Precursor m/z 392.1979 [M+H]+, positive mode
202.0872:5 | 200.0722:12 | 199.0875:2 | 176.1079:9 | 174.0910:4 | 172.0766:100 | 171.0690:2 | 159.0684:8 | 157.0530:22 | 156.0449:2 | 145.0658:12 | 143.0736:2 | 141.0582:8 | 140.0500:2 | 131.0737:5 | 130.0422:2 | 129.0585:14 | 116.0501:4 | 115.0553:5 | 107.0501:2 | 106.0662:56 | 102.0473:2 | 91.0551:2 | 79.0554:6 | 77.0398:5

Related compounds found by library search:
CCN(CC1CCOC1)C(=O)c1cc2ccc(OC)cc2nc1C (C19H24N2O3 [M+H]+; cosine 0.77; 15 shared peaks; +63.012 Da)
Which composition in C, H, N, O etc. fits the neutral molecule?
C23H25N3O3
Fingerprint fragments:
77.0398 = phenyl
How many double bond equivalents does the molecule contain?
13
Predicted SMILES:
C(NC(=O)c1cc2ccc(OC)cc2nc1C)c1cccc(NC(=O)CCC)c1
MS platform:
Bruker timsTOF Pro 2
Collision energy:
60 eV
Collision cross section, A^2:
193.0
